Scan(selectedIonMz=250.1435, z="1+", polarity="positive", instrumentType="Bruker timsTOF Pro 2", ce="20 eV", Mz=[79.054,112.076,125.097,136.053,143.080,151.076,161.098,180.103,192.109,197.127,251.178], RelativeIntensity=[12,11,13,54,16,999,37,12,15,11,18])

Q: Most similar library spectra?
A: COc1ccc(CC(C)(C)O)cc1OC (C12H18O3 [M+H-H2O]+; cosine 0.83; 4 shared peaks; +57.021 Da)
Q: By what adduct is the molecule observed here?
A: [M+H]+
Q: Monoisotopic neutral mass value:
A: 249.1365
Q: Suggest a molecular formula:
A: C14H19NO3
Q: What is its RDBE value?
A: 6
Q: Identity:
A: N-[(3,4-dimethoxyphenyl)methyl]cyclobutanecarboxamide
Q: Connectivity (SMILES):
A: COc1ccc(CNC(=O)C2CCC2)cc1OC
